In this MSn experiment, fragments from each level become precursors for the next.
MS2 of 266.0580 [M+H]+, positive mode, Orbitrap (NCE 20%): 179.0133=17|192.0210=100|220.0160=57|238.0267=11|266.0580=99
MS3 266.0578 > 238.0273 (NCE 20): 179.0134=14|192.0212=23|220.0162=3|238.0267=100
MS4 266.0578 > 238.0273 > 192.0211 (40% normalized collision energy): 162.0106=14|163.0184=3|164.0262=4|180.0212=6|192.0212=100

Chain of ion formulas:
C13H13ClNO3+ -(C2H4)-> C11H9ClNO3+ -(CH2O2)-> C10H7ClNO+
Give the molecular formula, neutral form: C13H12ClNO3
What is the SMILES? c1ccc2c(Cl)ccc(OCC(=O)OCC)c2n1
